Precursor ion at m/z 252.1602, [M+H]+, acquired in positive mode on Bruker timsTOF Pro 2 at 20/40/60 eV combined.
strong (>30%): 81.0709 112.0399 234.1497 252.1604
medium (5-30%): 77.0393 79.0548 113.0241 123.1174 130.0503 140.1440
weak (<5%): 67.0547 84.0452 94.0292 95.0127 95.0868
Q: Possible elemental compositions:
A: C7H21N7OS (+0.4 ppm), C14H21NO3 (+3.1 ppm), C12H18FN5 (-6.8 ppm); 8 CHNOPSFCl formulas within 10 ppm
Q: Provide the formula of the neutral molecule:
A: C14H21NO3
Q: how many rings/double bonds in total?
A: 5
Q: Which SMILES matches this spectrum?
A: O=C(O)C1CC1C(=O)NC1CCCC(C2CC2)C1
